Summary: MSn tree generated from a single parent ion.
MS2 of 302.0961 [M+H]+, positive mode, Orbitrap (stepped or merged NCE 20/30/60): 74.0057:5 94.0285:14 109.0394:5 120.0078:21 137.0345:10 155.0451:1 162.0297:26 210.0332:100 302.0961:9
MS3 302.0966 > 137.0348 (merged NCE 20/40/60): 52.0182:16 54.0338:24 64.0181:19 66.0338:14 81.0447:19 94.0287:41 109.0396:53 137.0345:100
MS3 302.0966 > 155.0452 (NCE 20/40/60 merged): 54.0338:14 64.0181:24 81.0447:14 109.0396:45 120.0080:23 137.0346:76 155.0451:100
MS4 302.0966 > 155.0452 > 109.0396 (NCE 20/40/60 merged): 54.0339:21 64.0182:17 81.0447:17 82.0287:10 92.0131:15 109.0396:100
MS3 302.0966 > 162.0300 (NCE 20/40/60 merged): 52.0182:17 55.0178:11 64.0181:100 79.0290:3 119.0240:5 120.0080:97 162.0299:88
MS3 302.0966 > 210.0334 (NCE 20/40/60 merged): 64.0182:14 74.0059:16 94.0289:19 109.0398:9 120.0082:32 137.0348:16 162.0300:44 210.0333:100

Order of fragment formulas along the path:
C15H16N3O2S+ -(C8H12S)-> C7H4N3O2+
C15H16N3O2S+ -(C7H8)-> C8H8N3O2S+
Deduce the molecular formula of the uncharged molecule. C15H15N3O2S. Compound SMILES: CSc1nc(=O)c2c([nH]1)NC(=O)CC2c1ccc(C)cc1. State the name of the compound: 5-(4-methylphenyl)-2-(methylsulfanyl)-3H,4H,5H,6H,7H,8H-pyrido[2,3-d]pyrimidine-4,7-dione.
